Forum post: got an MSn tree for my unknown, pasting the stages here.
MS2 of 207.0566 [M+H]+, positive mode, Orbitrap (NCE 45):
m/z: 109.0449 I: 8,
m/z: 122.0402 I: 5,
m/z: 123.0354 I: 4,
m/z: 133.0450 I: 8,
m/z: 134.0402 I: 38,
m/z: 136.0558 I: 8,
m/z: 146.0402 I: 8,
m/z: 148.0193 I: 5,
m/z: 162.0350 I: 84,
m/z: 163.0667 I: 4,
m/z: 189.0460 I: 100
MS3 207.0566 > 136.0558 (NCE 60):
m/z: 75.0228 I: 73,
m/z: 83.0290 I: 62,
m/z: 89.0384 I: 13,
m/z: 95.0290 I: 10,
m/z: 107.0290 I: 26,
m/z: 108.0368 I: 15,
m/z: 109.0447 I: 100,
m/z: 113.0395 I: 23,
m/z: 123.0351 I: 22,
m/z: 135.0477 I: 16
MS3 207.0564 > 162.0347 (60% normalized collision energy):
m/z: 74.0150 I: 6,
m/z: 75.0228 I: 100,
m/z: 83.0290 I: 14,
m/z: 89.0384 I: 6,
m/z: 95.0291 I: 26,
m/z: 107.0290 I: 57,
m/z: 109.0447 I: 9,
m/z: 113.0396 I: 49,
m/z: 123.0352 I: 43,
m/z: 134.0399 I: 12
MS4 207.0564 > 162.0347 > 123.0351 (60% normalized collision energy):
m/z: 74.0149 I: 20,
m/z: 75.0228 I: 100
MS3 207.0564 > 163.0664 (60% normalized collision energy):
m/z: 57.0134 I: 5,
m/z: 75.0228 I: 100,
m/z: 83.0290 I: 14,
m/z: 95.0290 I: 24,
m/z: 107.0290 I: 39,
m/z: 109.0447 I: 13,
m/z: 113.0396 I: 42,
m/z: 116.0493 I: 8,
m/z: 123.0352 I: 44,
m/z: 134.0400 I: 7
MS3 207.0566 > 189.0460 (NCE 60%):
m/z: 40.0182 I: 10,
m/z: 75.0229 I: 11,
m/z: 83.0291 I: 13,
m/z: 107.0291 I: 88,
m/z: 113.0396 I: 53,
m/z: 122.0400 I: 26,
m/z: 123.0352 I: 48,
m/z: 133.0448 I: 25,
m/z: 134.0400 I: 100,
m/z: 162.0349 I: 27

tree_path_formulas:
C10H8FN2O2+ -(CH3NO)-> C9H5FNO+
C10H8FN2O2+ -(CO2)-> C9H8FN2+
C10H8FN2O2+ -(H2O)-> C10H6FN2O+
formula: C10H7FN2O2
smiles: O=C(O)c1cn[nH]c1-c1ccc(F)cc1
